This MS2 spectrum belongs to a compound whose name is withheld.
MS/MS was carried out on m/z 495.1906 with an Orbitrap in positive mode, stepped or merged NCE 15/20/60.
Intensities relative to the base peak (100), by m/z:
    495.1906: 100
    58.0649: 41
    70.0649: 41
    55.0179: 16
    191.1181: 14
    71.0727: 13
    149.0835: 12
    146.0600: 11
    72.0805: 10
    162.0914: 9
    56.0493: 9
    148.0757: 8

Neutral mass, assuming [M+H]+: 495.1906 - 1.0073 = 494.1833 Da.
174 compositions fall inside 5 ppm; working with C25H27ClN6O3 (0.0 ppm; RDBE 15).
Major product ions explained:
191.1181 C11H15N2O+, loss of C14H13ClN4O2
162.0914 C10H12NO+, loss of C15H16ClN5O2
146.0600 C9H8NO+, loss of C16H20ClN5O2
72.0805 C4H10N+, loss of C21H18ClN5O3
71.0727 C4H9N+, loss of C21H19ClN5O3
70.0649 C4H8N+, loss of C21H20ClN5O3
58.0649 C3H8N+, loss of C22H20ClN5O3
56.0493 C3H6N+, loss of C22H22ClN5O3
55.0179 C3H3O+, loss of C22H25ClN6O2
Result: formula C25H27ClN6O3, SMILES N1(c2ccc(Nc3ncc(Cl)c(Oc4cccc(NC(=O)C=C)c4)n3)c(OC)c2)CCN(C)CC1
What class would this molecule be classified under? Organoheterocyclic compounds > Diazinanes > Piperazines
